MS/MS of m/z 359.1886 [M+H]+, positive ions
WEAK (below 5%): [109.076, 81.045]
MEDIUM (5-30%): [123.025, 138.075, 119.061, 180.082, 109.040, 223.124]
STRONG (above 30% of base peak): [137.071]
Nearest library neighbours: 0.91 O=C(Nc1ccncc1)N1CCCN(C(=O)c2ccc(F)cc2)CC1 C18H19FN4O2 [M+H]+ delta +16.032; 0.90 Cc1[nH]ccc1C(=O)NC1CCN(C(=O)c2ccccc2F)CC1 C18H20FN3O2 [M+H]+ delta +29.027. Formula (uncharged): C19H23FN4O2. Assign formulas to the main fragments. 180.082 C10H11FNO+, 137.071 C7H9N2O+, 123.025 C7H4FO+. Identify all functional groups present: amide; benzene ring; pyrazole; aryl fluoride. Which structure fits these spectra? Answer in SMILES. [nH]1ncc(C(=O)N2CCCN(C(=O)c3ccc(F)cc3)CC2)c1CCC. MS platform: Bruker timsTOF Pro 2. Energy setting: 40 eV. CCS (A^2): 181.4.
